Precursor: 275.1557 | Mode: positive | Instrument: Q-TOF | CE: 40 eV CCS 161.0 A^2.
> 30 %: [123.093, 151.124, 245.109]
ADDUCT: [M+H-H2O]+
CANDIDATE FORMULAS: C16H21FN2O2 (+1.0 ppm), C11H22ClFN6 (+3.9 ppm), C14H26FO3P (-4.7 ppm); 14 CHNOPSFCl formulas within 10 ppm
FORMULA: C16H21FN2O2
FRAGMENTS: 245.109 C14H14FN2O+
GROUPS: amide, primary amine, benzene ring, aryl fluoride
NAME: N-[1-(aminomethyl)cyclobutyl]-7-fluoro-N-methyl-3,4-dihydro-2H-1-benzopyran-3-carboxamide
SMILES: CN(C(=O)C1COc2cc(F)ccc2C1)C1(CN)CCC1
